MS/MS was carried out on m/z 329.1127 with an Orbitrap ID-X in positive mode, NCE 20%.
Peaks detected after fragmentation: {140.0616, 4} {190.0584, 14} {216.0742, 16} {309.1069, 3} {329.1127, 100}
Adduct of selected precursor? [M+H]+
What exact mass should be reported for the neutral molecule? 328.1060
Candidate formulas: C13H12F4N6 (-1.6 ppm), C10H22ClN4O4P (-3.9 ppm), C10H21FN4O3S2 (+4.6 ppm); 31 CHNOPSFCl formulas within 5 ppm
Formula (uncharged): C13H12F4N6
Main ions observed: 216.0742 C9H9F3N3+, 190.0584 C7H7F3N3+, 140.0616 C6H7FN3+
Anyone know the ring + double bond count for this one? 9
SMILES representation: Fc1cncnc1N1CCN(c2ccc(C(F)(F)F)nn2)CC1
